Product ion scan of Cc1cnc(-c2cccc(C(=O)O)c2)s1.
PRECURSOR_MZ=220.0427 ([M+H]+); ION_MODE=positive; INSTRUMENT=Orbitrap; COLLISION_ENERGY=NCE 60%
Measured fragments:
{{44.9791, 100} {73.0103, 87} {174.0373, 15}(C10H8NS+) {173.0294, 7}(C10H7NS+) {104.0492, 6} {147.0261, 5} {58.9947, 3} {121.0104, 3}}
